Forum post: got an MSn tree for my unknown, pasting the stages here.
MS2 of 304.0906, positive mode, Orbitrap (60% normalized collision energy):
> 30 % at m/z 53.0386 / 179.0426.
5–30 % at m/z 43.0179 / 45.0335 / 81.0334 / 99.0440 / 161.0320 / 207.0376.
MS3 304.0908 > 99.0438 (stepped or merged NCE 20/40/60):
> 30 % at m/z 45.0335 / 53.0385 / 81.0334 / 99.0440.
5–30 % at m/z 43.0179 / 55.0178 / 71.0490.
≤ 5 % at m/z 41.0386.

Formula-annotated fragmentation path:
C12H13F3N3O3+ -(C7H6F3N3O)-> C5H7O2+
{"adduct": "[M+H]+", "formula": "C12H12F3N3O3", "smiles": "Cc1cc(C(F)(F)F)nc(C(=O)NCC2(C(=O)O)CC2)n1"}
